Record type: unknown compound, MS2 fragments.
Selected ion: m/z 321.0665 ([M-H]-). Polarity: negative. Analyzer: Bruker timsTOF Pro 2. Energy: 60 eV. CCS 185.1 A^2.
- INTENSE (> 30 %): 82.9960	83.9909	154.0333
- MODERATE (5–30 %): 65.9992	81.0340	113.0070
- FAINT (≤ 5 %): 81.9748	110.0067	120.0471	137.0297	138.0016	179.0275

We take [M-H]-, so the intact neutral weighs 321.0665 + 1.0073 = 322.0738 Da.
Formula: C13H14N4O4S, +0.6 ppm, RDBE 9 (one of 84 candidates at 10 ppm).
Breaking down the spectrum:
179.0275 C8H7N2OS-, loss of C5H6N2O3
154.0333 C7H8NOS-, loss of C6H5N3O3
138.0016 C6H4NOS-, loss of C7H9N3O3
83.9909 C3H2NS-, loss of C10H11N3O4
Rough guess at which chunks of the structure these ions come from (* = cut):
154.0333 *c1csc(C2CCCO2)n1
83.9909 *c1csc(*)n1
Structure: O=C(O)Cn1ccc(NC(=O)c2csc(C3CCCO3)n2)n1 (C13H14N4O4S).
